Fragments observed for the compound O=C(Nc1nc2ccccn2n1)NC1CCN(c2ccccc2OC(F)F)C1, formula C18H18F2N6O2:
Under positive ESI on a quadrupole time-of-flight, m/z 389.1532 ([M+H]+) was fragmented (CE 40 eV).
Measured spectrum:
mz = np.array([161.0465, 212.0890, 235.0883, 229.1155, 172.0763, 189.1029, 135.0674])
relInt = np.array([100.0, 12.5, 2.9, 2.8, 2.5, 2.4, 2.1])
assignment = ["", "C11H12F2NO+", "C12H12FN2O2+", "C11H15F2N2O+", "", "", ""]
